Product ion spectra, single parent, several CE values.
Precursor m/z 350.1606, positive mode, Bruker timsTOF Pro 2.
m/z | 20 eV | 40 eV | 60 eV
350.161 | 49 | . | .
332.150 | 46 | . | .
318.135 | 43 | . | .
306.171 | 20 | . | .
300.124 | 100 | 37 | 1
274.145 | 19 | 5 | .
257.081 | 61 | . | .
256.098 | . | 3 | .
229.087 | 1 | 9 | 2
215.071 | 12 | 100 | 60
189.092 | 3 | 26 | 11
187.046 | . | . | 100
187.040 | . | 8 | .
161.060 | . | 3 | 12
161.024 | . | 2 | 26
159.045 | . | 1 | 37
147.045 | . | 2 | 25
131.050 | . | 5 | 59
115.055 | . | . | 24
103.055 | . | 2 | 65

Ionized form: [M+H]+
Assigned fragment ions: 332.150 C18H22NO5+, 318.135 C17H20NO5+, 306.171 C17H24NO4+, 300.124 C17H18NO4+, 274.145 C16H20NO3+, 257.081 C15H13O4+, 215.071 C13H11O3+, 189.092 C12H13O2+
From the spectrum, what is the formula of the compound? C18H23NO6
Proposed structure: COCCN1C(=O)CCC(C(=O)O)C1c1cccc2c1OCCCO2
